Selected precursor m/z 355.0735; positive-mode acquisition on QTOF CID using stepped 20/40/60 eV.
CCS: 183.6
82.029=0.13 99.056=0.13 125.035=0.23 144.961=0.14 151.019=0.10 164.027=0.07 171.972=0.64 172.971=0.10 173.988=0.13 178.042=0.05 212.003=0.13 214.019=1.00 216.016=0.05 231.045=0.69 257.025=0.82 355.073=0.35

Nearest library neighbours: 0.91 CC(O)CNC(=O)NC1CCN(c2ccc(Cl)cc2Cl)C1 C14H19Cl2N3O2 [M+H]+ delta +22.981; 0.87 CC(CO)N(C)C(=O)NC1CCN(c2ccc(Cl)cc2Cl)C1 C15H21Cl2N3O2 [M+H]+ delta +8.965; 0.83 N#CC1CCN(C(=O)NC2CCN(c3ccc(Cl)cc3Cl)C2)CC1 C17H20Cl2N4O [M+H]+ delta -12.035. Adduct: [M+H]+. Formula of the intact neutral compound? C15H16Cl2N4O2. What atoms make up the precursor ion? C15H17Cl2N4O2+. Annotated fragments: 257.025 C11H11Cl2N2O+, 231.045 C10H13Cl2N2+, 214.019 C10H10Cl2N+. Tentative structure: Cc1cc(NC(=O)NC2CCN(c3ccc(Cl)cc3Cl)C2)on1.
